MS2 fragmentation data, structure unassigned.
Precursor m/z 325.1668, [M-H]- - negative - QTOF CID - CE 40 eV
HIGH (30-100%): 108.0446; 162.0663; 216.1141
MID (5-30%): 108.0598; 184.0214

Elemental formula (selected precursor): C18H21N4O2-. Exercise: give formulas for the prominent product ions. 216.1141 C12H14N3O-, 162.0663 C8H8N3O-, 108.0446 C6H6NO-. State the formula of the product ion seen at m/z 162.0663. C8H8N3O-. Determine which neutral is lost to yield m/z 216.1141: C6H7NO. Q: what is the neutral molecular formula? C18H22N4O2. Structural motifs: amide, pyridine, piperidine, pyrazole. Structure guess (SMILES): Cc1ccc(OC2CCN(C(=O)c3c[nH]nc3C3CC3)CC2)nc1.
